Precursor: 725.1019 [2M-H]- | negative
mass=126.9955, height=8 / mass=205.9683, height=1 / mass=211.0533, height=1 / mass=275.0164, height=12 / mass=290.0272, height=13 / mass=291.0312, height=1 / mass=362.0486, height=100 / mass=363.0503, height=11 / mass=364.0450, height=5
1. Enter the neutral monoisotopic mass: 363.0543
2. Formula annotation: C14H18ClNO6S
3. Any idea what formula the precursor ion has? C28H35Cl2N2O12S2-
4. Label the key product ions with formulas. 126.9955 C6H4ClO-
5. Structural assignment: CC(NS(=O)(=O)c1cc(Cl)ccc1OCC1CCOC1)C(=O)O
6. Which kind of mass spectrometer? Bruker timsTOF Pro 2
7. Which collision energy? stepped 20/40/60 eV
8. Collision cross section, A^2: 245.8
